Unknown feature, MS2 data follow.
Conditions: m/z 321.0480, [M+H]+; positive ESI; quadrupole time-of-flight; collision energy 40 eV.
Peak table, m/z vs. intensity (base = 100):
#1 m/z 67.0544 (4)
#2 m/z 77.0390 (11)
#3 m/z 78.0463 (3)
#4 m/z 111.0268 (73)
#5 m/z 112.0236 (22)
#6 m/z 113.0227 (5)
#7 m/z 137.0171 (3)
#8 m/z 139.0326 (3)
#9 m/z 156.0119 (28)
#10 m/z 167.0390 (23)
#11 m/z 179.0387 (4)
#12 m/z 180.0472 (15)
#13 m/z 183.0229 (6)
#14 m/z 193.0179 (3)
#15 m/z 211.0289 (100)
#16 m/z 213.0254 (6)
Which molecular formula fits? C13H12N4O2S2
Groups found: ester, thiophene, thiazole
Write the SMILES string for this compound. n1nc[nH]c1-c1nc(C)c(C(=O)OCCc2cccs2)s1
